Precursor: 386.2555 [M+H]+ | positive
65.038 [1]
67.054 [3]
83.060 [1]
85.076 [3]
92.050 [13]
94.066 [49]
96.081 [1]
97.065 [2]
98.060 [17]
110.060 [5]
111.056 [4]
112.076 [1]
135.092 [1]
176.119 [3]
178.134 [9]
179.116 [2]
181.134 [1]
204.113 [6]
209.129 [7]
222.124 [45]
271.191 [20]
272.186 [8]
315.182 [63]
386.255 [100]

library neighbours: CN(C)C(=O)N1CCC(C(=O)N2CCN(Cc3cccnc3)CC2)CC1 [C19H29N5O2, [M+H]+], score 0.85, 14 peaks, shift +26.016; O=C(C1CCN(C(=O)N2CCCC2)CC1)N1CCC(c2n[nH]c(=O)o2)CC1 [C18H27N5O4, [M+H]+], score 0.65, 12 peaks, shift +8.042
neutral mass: 385.2478
candidate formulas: C21H31N5O2 (+1.2 ppm), C18H35ClF3N3 (+2.8 ppm), C16H37FN3O4P (-6.1 ppm), C15H36ClN5O4 (+6.9 ppm), C19H30F3N5 (+7.5 ppm); 30 CHNOPSFCl formulas within 10 ppm
formula: C21H31N5O2
fragments: 315.182 C17H23N4O2+; 272.186 C15H22N5+; 271.191 C16H23N4+; 222.124 C11H16N3O2+; 178.134 C10H16N3+; 98.060 C5H8NO+; 94.066 C6H8N+; 92.050 C6H6N+
smiles: O=C(C1CCN(C(=O)N2CCCC2)CC1)N1CCN(Cc2cccnc2)CC1
instrument: Bruker timsTOF Pro 2
collision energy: 20/40/60 eV combined
ccs: 188.0
